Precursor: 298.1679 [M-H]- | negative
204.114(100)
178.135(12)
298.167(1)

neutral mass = 299.1746
candidate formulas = C16H21N5O (+1.9 ppm), C8H25N7O3S (+4.1 ppm), C10H23F2N5O3 (-5.7 ppm), C11H27FN3O3P (-7.5 ppm), C12H27ClFN3O2 (-8.0 ppm); 17 CHNOPSFCl formulas within 10 ppm
formula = C16H21N5O
smiles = O=C(Nc1cccnc1)Nc1cc(CC2CCCCC2)n[nH]1
instrument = Bruker timsTOF Pro 2
collision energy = 20 eV
ccs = 181.7
